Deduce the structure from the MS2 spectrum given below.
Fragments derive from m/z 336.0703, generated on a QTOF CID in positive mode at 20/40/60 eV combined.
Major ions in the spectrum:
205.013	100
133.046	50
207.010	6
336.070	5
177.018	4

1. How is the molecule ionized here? [M+H]+
2. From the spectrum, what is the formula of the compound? C16H14FNO4S
3. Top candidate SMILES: O=C(O)C1CN(C(=O)c2ccc(-c3ccc(F)cc3)s2)CCO1
4. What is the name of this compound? 4-[5-(4-fluorophenyl)thiophene-2-carbonyl]morpholine-2-carboxylic acid
